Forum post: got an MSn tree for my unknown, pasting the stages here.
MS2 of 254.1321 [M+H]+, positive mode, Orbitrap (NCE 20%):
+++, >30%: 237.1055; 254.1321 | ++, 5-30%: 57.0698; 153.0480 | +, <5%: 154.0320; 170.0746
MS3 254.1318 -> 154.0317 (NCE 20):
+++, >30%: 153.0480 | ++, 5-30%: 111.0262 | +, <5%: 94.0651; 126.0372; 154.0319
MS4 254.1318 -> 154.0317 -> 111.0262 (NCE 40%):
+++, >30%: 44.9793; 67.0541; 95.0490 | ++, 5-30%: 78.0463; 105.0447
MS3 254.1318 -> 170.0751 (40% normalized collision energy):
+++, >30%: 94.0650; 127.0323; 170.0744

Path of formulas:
C12H20N3OS+ -(C5H8O)-> C7H12N3S+
{"formula": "C12H19N3OS", "smiles": "CC(C)(C)C(=O)Nc1nc2c(s1)CC(N)CC2"}
